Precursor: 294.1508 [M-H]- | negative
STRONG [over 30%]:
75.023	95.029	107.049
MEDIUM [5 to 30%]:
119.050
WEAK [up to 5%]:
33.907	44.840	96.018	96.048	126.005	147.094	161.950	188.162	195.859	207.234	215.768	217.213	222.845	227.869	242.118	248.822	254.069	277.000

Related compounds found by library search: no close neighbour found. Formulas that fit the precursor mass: C12H21N7S (+0.5 ppm), C16H22FNO3 (-1.0 ppm), C19H21NO2 (+2.9 ppm), C16H25NO2S (-8.5 ppm); 18 CHNOPSFCl formulas within 10 ppm. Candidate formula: C16H22FNO3. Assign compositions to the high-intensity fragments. 119.050 C8H7O-, 107.049 C7H7O-, 95.029 C6H4F-, 75.023 C6H3-. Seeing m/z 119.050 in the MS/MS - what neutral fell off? C8H14FNO2. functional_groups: carboxylic acid; alcohol; tertiary amine; benzene ring; pyrrolidine; aryl fluoride. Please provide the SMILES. CCCC1(CO)CCN(C(C(=O)O)c2ccccc2F)C1. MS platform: Bruker timsTOF Pro 2. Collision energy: 60 eV. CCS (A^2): 179.8.
